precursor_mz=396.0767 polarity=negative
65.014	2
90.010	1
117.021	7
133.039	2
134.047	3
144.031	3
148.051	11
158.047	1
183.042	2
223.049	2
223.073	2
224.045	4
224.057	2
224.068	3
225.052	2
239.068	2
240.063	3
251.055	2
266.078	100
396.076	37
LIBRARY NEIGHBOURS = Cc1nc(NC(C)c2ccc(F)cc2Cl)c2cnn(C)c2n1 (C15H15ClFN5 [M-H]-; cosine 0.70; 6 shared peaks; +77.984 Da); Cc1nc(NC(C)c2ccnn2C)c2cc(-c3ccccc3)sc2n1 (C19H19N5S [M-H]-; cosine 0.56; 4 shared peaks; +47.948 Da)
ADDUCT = [M-H]-
CANDIDATE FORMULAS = C9H19Cl2F2N7O4 (-1.0 ppm), C15H13F2N5O6 (+1.5 ppm), C18H13ClFN7O (-3.6 ppm); 95 CHNOPSFCl formulas within 5 ppm
FORMULA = C18H13ClFN7O
FRAGMENTS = 266.078 C12H8N7O-; 148.051 C7H6N3O-; 117.021 C5HN4-
SMILES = Cc1nn(-c2ncnc3nc[nH]c23)c2c1C(c1ccc(F)cc1Cl)CC(=O)N2
NAME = TM-N1324
INSTRUMENT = Orbitrap ID-X, MSn scans merged into one pseudo-MS2
COLLISION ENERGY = stepped or merged NCE 20/40/45/60
